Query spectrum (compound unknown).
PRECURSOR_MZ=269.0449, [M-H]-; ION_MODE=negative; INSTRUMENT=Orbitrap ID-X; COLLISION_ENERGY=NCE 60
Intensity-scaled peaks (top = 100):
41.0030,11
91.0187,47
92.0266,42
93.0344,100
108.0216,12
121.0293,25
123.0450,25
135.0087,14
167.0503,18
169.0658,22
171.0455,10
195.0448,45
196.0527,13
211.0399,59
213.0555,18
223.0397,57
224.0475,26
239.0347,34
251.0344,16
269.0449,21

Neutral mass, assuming [M-H]-: 269.0449 + 1.0073 = 270.0522 Da.
18 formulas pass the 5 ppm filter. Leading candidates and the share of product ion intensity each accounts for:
C10H11ClN4O3 +0.8 ppm, 91%
C13H12F2O2S -1.6 ppm, 92%
C15H10O5 -2.4 ppm, 100%
Fragments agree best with C15H10O5, which has 11 rings plus double bonds and a -2.4 ppm error.
Breaking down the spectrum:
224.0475 C14H8O3-, loss of CHO2
223.0397 C14H7O3-, loss of CH2O2
93.0344 C6H5O-, loss of C9H4O4
92.0266 C6H4O-, loss of C9H5O4
91.0187 C6H3O-, loss of C9H6O4
Substructures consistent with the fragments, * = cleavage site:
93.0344 *c1ccc(O)cc1
92.0266 *c1ccc(O)cc1
91.0187 *c1ccc(O)cc1
From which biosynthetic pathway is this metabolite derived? Shikimates and Phenylpropanoids > Flavonoids > Flavonols
Where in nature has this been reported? Pterocarpus marsupium, Dorycnium pentaphyllum and 3 more
Identified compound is 3,7,4'-Trihydroxyflavone; C15H10O5; c1cc(-c2oc3cc(O)ccc3c(=O)c2O)ccc1O
